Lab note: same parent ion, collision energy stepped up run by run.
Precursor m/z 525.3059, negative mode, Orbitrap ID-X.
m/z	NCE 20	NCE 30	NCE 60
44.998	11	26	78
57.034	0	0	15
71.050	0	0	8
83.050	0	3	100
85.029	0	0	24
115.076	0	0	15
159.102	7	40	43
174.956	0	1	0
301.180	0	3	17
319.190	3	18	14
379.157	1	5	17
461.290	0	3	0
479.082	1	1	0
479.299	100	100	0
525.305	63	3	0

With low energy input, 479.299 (C27H43O7-) is the prominent product ion; with high energy input, 83.050 (C5H7O-) is.
Q: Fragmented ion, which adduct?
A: [M+HCOO]-
Q: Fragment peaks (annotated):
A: 479.299 C27H43O7-; 319.190 C19H27O4-; 301.180 C19H25O3-; 159.102 C8H15O3-; 115.076 C6H11O2-; 85.029 C4H5O2-; 83.050 C5H7O-; 57.034 C3H5O-
Q: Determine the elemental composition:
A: C27H44O7
Q: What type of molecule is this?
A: Lipids and lipid-like molecules > Steroids and steroid derivatives > Bile acids, alcohols and derivatives
Q: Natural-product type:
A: Terpenoids; Steroids; Ecdysteroids
Q: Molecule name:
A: 20-HYDROXYECDYSONE
Q: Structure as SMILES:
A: CC(C)(O)CCC(O)C(C)(O)C1CCC2(O)C3=CC(=O)C4CC(O)C(O)CC4(C)C3CCC12C
Q: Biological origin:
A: Rhaponticum carthamoides, Ajuga reptans, Rhaponticum integrifolium, Spinacia oleracea and 95 more
